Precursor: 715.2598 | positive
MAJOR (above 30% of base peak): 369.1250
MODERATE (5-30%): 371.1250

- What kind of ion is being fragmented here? [2M+Na]+
- Deduce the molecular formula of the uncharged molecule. C18H22N2O3S
- Which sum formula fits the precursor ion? C36H44N4NaO6S2+
- Which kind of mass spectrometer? Bruker timsTOF Pro 2
- Which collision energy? stepped 20/40/60 eV
- CCS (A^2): 251.1
